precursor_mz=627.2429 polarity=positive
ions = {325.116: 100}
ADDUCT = [2M+Na]+
FORMULA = C16H18N2O4
PRECURSOR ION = C32H36N4NaO8+
FRAGMENTS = 325.116 C16H18N2NaO4+
INSTRUMENT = Bruker timsTOF Pro 2
COLLISION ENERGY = stepped 20/40/60 eV
CCS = 228.4
